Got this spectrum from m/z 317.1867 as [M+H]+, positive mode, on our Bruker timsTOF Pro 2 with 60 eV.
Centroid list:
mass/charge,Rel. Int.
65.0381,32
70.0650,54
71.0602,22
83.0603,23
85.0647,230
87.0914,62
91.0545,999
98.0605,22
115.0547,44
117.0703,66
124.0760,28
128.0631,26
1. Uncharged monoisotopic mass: 316.1787
2. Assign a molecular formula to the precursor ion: C18H25N2O3+
3. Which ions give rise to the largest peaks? 91.0545 C7H7+, 87.0914 C4H11N2+, 85.0647 C5H9O+, 70.0650 C4H8N+, 65.0381 C5H5+
4. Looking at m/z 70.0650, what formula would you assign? C4H8N+
5. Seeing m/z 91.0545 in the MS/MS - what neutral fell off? C11H18N2O3
6. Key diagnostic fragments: 91.0545 = benzyl/tropylium
7. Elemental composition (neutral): C18H24N2O3
8. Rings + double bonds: 8
9. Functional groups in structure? amide; methoxy; benzene ring; piperazine
10. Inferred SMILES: COC1(C(=O)N2CCN(C(=O)Cc3ccccc3)CC2)CCC1
